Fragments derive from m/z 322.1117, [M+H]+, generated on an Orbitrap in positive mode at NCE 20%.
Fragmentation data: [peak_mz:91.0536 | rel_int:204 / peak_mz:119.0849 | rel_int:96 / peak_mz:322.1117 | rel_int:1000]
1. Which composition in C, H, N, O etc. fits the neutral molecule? C17H15N5S
2. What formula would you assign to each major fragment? 119.0849 C9H11+, 91.0536 C7H7+
3. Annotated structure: CCC(c1ccccc1)c1nn2c(-c3ccccn3)nnc2s1
